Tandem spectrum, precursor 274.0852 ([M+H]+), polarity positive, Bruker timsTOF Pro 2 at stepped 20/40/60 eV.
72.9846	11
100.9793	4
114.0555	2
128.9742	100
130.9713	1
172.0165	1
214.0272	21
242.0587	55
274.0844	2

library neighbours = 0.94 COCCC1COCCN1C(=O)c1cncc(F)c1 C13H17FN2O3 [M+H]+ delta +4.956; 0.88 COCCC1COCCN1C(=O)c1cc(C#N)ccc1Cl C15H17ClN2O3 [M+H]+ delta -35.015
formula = C12H16ClNO4
fragments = 242.0587 C11H13ClNO3+, 214.0272 C9H9ClNO3+, 128.9742 C5H2ClO2+, 100.9793 C4H2ClO+, 72.9846 C3H2Cl+
smiles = COCCC1COCCN1C(=O)c1ccc(Cl)o1
